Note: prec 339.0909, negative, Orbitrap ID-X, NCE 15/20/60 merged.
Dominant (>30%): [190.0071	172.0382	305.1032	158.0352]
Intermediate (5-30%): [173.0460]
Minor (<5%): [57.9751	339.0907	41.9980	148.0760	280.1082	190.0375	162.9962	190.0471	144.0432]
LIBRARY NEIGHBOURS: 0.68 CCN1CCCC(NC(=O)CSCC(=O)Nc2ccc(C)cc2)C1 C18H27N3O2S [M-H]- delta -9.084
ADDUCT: [M-H]-
NEUTRAL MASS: 340.0994
FORMULA: C17H16N4O2S
DIAGNOSTIC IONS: 41.9980 = cyanate
SMILES: CCc1ccc(C(=O)NC(=S)Nc2ccc3[nH]c(=O)[nH]c3c2)cc1
